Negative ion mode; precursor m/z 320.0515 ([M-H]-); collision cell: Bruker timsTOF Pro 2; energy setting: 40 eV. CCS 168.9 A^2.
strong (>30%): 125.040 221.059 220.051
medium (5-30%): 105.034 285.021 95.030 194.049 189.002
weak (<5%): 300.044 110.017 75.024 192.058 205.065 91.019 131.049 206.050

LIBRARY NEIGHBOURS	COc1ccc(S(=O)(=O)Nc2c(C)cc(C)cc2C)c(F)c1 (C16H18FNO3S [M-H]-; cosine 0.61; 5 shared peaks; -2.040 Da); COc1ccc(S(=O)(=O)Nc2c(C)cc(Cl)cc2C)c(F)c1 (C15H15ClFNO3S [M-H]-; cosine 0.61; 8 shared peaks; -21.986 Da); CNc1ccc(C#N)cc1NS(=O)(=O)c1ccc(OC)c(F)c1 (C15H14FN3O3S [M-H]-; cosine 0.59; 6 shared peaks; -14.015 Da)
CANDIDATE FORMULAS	C14H12FN3O3S (+1.4 ppm), C16H10F3NO3 (-7.8 ppm), C8H12ClF4N5O2 (-8.7 ppm); 74 CHNOPSFCl formulas within 10 ppm
FORMULA	C14H12FN3O3S
GROUPS	methoxy, aniline nitrogen, sulfonamide, benzene ring, imidazole, aryl fluoride
SMILES	c1nc2c(NS(=O)(=O)c3ccc(OC)cc3F)cccc2[nH]1
NAME	N-(1H-1,3-benzodiazol-4-yl)-2-fluoro-4-methoxybenzene-1-sulfonamide
